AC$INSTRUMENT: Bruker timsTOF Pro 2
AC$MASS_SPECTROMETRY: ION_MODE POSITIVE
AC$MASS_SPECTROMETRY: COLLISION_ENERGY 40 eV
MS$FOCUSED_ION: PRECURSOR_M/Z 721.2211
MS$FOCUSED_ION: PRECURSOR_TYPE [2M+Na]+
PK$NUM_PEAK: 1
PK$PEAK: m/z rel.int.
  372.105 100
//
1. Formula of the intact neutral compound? C16H14F3N5O
2. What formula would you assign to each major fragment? 372.105 C16H14F3N5NaO+
